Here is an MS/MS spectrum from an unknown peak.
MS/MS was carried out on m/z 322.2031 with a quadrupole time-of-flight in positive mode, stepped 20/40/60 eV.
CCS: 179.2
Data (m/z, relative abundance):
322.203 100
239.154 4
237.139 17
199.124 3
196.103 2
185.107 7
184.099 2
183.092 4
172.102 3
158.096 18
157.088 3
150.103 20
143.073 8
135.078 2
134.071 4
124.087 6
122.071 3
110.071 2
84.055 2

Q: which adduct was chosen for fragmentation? [M+H]+
Formula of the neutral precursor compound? C19H23N5
Canonical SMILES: n1c(C)c(C)c(N2CCC(c3nncn3C)CC2)c2ccccc12
